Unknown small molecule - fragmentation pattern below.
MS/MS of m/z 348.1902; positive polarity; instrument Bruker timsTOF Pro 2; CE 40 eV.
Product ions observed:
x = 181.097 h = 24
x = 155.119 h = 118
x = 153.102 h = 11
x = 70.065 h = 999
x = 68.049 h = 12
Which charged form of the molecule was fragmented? [M+H]+. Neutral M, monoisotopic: 347.1821. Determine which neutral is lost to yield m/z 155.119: C8H10F3NO. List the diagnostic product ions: 70.065 = pyrrolinium (proline/pyrrolidine immonium). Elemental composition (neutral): C16H24F3N3O2. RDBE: 5. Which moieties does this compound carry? amide, urea, pyrrolidine, trifluoromethyl. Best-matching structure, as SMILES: O=C(NC1CC1)C1CCCN1C(=O)NC(C1CCCC1)C(F)(F)F.
